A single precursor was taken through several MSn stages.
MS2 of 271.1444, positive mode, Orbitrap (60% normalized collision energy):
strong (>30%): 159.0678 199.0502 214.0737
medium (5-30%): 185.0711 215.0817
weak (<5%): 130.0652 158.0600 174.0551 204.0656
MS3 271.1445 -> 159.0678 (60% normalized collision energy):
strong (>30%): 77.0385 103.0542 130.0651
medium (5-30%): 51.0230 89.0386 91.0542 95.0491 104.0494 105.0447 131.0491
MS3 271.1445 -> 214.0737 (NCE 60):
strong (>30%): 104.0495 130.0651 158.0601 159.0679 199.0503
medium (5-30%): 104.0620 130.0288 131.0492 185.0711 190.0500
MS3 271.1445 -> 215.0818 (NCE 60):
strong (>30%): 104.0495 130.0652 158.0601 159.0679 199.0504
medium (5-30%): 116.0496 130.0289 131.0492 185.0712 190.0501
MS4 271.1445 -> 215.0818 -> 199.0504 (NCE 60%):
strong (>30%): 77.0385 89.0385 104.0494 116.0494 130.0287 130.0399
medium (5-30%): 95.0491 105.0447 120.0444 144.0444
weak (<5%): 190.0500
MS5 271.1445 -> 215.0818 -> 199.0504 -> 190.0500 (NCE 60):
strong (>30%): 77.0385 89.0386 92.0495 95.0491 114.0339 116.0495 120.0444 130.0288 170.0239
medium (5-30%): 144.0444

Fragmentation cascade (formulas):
C16H19N2O2+ -(C6H10NO)-> C10H9NO+
C16H19N2O2+ -(C4H9)-> C12H10N2O2+
C16H19N2O2+ -(C4H8)-> C12H11N2O2+ -(CH4)-> C11H7N2O2+
{"adduct": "[M+H]+", "formula": "C16H18N2O2", "class": "Organoheterocyclic compounds > Quinolines and derivatives > Pyrroloquinolines", "smiles": "CCC(C)C1NC(=O)c2c1n(C)c1ccccc1c2=O", "name": "Quinolactacin A", "main_genus": "Penicillium"}
